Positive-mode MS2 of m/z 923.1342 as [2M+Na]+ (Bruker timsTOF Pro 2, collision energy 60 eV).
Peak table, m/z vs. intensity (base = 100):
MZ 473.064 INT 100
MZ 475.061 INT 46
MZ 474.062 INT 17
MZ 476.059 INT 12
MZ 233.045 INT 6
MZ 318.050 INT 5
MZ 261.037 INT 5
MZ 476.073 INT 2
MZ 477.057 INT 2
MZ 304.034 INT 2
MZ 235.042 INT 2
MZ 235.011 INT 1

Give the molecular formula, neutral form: C20H17ClF2N4O2S
Precursor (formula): C40H34Cl2F4N8NaO4S2+
